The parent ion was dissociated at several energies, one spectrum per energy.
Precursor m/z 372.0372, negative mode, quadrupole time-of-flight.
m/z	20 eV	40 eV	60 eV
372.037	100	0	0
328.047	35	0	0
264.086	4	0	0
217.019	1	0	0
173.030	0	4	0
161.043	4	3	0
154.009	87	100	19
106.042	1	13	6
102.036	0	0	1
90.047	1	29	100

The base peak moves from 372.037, C18H14NO4S2-, at the lowest energy to 90.047, C7H6-, at the highest.
ADDUCT	[M-H]-
FRAGMENTS	328.047 C17H14NO2S2-, 154.009 C7H6O2S-, 106.042 C7H6O-, 90.047 C7H6-
FORMULA	C18H15NO4S2
SMILES	Cc1ccc(S(=O)(=O)Cc2csc(-c3cccc(C(=O)O)c3)n2)cc1
NAME	3-{4-[(4-methylbenzenesulfonyl)methyl]-1,3-thiazol-2-yl}benzoic acid
